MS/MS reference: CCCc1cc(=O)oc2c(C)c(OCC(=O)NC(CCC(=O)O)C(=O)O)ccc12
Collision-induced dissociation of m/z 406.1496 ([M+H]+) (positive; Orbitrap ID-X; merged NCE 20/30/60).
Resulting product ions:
- tall (>30%): 170.0449 [C7H8NO4+], 219.1019 [C13H15O3+], 231.1017 [C14H15O3+]
- medium (5-30%): 68.0494 [C4H6N+], 84.0443 [C4H6NO+], 173.0964 [C12H13O+], 360.1443 [C19H22NO6+], 406.1500 [C20H24NO8+]
